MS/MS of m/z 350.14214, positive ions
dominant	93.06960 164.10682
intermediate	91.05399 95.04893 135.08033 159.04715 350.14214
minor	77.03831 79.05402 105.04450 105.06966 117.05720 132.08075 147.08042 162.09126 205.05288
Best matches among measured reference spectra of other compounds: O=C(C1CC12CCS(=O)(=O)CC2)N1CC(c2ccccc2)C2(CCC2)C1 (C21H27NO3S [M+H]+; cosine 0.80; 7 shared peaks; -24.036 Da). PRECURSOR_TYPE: [M+H]+. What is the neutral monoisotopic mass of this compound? 349.1348. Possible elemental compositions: C18H23NO4S (+0.2 ppm), C13H26F3NO2S2 (-2.4 ppm), C11H20F5N5S (-3.1 ppm), C12H26Cl2FN3O3 (+3.8 ppm); 32 CHNOPSFCl formulas within 5 ppm. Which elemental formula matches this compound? C18H23NO4S. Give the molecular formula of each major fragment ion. 164.10682 C10H14NO+; 135.08033 C9H11O+; 95.04893 C6H7O+; 93.06960 C7H9+; 91.05399 C7H7+. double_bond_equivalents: 8. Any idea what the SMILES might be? C1CC2(CCS1(=O)=O)CC2C(=O)N1CCc2c(cccc2OC)C1. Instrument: Orbitrap ID-X. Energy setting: stepped or merged NCE 20/30/60.
